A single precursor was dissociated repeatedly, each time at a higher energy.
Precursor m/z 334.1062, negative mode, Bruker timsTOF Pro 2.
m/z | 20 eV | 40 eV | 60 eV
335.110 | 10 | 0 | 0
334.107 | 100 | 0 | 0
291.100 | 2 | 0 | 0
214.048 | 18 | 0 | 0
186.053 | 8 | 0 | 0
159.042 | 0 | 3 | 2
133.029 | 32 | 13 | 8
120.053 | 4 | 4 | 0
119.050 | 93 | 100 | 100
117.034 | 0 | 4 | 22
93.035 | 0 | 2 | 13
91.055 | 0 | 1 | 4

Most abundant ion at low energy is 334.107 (C18H15F3NO2-); at high energy it is 119.050 (C8H7O-).
adduct: [M-H]-
fragments: 214.048 C10H7F3NO-; 133.029 C8H5O2-; 119.050 C8H7O-; 117.034 C8H5O-
formula: C18H16F3NO2
smiles: Cc1cc(C(F)(F)F)ccc1CNC(=O)C1COc2ccccc21
